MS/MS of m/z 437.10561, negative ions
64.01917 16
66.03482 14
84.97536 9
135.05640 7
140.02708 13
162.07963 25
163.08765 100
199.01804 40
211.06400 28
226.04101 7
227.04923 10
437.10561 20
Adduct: [M-H]-
Candidate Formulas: C19H23ClN4O4S (+0.1 ppm), C16H25F2N4O2PS2 (+1.0 ppm), C13H23F4N4O4PS (+3.4 ppm), C12H20ClFN10O3S (+3.6 ppm), C17H28ClN2O5PS (-3.7 ppm); 144 CHNOPSFCl formulas within 5 ppm
Formula: C19H23ClN4O4S
Precursor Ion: C19H22ClN4O4S-
Name: N-(5-CHLORO-2-METHYLPHENYL)-2-[N-METHYL5-(PYRROLIDINE-1-CARBONYL)-1H-PYRROLE-3-SULFONAMIDO]ACETAMIDE
Smiles: Cc1ccc(Cl)cc1NC(=O)CN(C)S(=O)(=O)c1c[nH]c(C(=O)N2CCCC2)c1
Instrument: Orbitrap ID-X, MSn scans merged into one pseudo-MS2
Collision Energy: stepped or merged NCE 20/40/45/60
